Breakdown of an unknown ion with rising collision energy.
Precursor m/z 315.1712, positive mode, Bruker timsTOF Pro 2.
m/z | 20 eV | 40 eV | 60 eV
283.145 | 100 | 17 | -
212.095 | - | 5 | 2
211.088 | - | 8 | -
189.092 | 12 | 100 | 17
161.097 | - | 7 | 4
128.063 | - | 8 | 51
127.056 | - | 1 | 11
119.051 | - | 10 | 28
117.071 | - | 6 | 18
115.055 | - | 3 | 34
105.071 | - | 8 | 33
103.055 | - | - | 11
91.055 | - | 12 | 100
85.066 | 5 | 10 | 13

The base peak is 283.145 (C17H19N2O2+) when the collision energy is low and 91.055 (C7H7+) when it is high.
Adduct: [M+H]+
Fragments: 283.145 C17H19N2O2+, 128.063 C10H8+, 127.056 C10H7+, 119.051 C8H7O+, 117.071 C9H9+, 115.055 C9H7+, 105.071 C8H9+, 103.055 C8H7+
Formula: C18H22N2O3
Smiles: COC1(c2noc(-c3cccc(C4CCCOC4)c3)n2)CCC1
Name: 3-(1-methoxycyclobutyl)-5-[3-(oxan-3-yl)phenyl]-1,2,4-oxadiazole
